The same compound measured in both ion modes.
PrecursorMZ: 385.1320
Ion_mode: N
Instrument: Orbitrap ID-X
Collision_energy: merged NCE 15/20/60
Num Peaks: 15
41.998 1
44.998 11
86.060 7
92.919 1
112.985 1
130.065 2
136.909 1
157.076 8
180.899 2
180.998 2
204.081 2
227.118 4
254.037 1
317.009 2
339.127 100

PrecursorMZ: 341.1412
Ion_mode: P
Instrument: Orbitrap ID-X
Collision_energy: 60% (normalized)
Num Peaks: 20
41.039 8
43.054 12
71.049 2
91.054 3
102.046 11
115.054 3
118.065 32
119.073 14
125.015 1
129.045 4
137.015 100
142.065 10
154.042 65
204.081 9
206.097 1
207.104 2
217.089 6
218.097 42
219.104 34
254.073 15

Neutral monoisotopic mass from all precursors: 340.1338 from 385.1320 as [M+HCOO]-, 340.1339 from 341.1412 as [M+H]+.
Molecular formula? C20H21ClN2O
Major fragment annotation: from the [M+HCOO]- precursor, 339.127 C20H20ClN2O-; 227.118 C14H15N2O-; 86.060 C4H8NO-
Chemotaxonomic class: Indoles
Which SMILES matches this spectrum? CC(C)C(=O)NCC(c1ccccc1Cl)c1c[nH]c2ccccc12
